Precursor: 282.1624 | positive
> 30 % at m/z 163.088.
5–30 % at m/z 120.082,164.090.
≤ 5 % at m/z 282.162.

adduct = [M+H]+
formula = C14H20FN3O2
precursor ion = C14H21FN3O2+
fragments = 163.088 C6H12FN2O2+; 120.082 C5H11FNO+
name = 4-fluoro-2-(hydroxymethyl)-N-[2-(pyridin-2-yl)propyl]pyrrolidine-1-carboxamide
smiles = CC(CNC(=O)N1CC(F)CC1CO)c1ccccn1
instrument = Bruker timsTOF Pro 2
collision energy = 20 eV
